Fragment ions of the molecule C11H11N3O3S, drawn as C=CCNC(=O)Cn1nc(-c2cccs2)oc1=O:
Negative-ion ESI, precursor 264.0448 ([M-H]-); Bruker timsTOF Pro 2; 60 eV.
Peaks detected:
Moderate, 5 to 30%: m/z 107.9921,80.9805
Intense, over 30%: m/z 74.0043,82.9968,97.0045
